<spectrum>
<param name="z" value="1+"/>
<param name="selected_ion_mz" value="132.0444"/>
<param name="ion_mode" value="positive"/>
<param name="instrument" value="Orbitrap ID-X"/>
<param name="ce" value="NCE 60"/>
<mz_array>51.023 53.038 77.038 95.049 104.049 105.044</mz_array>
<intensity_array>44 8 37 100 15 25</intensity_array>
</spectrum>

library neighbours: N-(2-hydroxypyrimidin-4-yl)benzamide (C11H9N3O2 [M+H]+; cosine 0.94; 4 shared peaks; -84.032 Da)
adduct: [M+H-2H2O]+
formula: C8H9NO3
fragments: 104.049 C7H6N+
groups: carboxylic acid
smiles: Cc1onc(C2CC2)c1C(=O)O
